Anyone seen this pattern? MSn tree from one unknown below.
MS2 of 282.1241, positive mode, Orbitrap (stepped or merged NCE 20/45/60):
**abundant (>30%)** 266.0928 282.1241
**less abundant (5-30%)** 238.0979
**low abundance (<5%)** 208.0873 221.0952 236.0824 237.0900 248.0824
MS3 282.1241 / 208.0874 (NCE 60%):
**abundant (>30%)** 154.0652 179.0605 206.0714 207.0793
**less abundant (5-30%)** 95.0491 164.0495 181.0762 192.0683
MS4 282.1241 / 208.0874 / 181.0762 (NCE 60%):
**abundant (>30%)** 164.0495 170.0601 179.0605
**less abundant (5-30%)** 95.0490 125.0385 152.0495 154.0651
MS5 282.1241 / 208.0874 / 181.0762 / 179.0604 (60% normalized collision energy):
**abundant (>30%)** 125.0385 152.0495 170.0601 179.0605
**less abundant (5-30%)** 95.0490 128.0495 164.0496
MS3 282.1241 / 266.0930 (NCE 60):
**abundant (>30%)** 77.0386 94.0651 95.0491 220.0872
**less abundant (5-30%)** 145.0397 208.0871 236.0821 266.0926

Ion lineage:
C16H16N3O2+, minus C3H6O2 gives C13H10N3+, minus CHN gives C12H9N2+, minus H2 gives C12H7N2+
C16H16N3O2+, minus CH4 gives C15H12N3O2+
1. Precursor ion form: [M+H]+
2. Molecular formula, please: C16H15N3O2
3. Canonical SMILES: COc1cc2ncnc(Nc3ccccc3)c2cc1OC
